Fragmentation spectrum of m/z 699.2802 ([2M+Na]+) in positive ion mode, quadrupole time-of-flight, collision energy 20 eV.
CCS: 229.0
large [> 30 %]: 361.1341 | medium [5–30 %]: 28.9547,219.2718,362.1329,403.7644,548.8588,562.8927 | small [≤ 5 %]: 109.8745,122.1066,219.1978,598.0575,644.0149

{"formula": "C17H20F2N2O3", "smiles": "COC(=O)C1(C(=O)NCC2CCN(c3ccc(F)c(F)c3)C2)CC1", "name": "methyl 1-({[1-(3,4-difluorophenyl)pyrrolidin-3-yl]methyl}carbamoyl)cyclopropane-1-carboxylate"}
